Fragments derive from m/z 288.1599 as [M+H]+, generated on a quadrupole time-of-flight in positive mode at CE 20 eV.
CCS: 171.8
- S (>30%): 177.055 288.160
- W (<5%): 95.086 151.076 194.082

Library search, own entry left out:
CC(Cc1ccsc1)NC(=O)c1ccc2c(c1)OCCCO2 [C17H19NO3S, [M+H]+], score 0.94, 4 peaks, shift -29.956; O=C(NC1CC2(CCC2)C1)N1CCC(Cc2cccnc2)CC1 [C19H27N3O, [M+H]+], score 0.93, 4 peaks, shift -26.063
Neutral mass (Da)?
287.1521
State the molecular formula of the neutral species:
C17H21NO3
Structure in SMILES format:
O=C(NCC1CC=CCC1)c1ccc2c(c1)OCCCO2
